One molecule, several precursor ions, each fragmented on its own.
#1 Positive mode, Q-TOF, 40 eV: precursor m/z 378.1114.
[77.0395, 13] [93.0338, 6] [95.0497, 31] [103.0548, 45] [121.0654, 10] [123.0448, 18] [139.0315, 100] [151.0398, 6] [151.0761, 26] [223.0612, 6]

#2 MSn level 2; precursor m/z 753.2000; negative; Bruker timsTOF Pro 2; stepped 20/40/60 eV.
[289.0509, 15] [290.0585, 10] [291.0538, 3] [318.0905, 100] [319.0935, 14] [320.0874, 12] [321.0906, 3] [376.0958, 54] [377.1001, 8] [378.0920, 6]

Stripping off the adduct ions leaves 377.1041 from 378.1114 as [M+H]+, 377.1036 from 753.2000 as [2M-H]-.
FORMULA: C19H20ClNO5
FRAGMENTS: from the [2M-H]- precursor, 376.0958 C19H19ClNO5-; 318.0905 C17H17ClNO3-; 290.0585 C15H13ClNO3-
SMILES: CCOc1cc(C(=O)NC(C)c2cccc(Cl)c2)ccc1OCC(=O)O
